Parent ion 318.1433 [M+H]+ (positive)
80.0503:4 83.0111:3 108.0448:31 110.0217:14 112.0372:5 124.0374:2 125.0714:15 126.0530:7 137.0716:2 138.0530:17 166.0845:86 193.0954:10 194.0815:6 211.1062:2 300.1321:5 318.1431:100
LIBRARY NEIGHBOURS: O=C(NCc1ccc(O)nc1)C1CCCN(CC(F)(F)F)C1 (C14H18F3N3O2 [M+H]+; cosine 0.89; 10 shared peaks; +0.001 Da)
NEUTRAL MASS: 317.1351
CANDIDATE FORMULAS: C14H18F3N3O2 (+2.9 ppm), C14H21F2N3OS (-4.2 ppm), C10H25FN3O3PS (+6.9 ppm); 39 CHNOPSFCl formulas within 10 ppm
FORMULA: C14H18F3N3O2
FRAGMENTS: 193.0954 C8H12F3N2+; 166.0845 C7H11F3N+; 138.0530 C5H7F3N+; 126.0530 C4H7F3N+; 125.0714 C6H9N2O+; 112.0372 C3H5F3N+; 110.0217 C3H3F3N+; 108.0448 C6H6NO+
GROUPS: amide; tertiary amine; pyridine; piperidine; trifluoromethyl
SMILES: O=C(NCc1ncccc1O)C1CCCN(CC(F)(F)F)C1
NAME: N-[(3-hydroxypyridin-2-yl)methyl]-1-(2,2,2-trifluoroethyl)piperidine-3-carboxamide
INSTRUMENT: Bruker timsTOF Pro 2
COLLISION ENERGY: stepped 20/40/60 eV
CCS: 167.0
